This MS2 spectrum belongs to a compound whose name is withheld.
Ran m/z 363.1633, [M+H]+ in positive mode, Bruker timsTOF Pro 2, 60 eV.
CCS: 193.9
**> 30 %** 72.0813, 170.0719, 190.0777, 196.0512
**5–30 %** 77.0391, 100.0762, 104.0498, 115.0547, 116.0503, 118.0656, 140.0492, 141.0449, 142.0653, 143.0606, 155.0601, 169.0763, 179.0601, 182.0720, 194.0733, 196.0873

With [M+H]+ as the ion type, we get M = 363.1633 - 1.0073 = 362.1560.
Mass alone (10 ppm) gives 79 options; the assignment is C18H20F2N4O2, error +1.6 ppm, RDBE 10.
How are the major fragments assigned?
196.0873 C12H10N3+, loss of C6H11F2NO2
190.0777 C10H9FN3+, loss of C8H12FNO2
143.0606 C9H7N2+, loss of C9H14F2N2O2
141.0449 C9H5N2+, loss of C9H16F2N2O2
118.0656 C8H8N+, loss of C10H13F2N3O2
104.0498 C7H6N+, loss of C11H15F2N3O2
100.0762 C5H10NO+, loss of C13H11F2N3O
77.0391 C6H5+, loss of C12H16F2N4O2; phenyl
72.0813 C4H10N+, loss of C14H11F2N3O2
Hit: N-[5-(difluoromethyl)-1-phenyl-1H-pyrazol-4-yl]-1-(oxolan-3-yl)azetidine-3-carboxamide, C18H20F2N4O2, O=C(Nc1cnn(-c2ccccc2)c1C(F)F)C1CN(C2CCOC2)C1
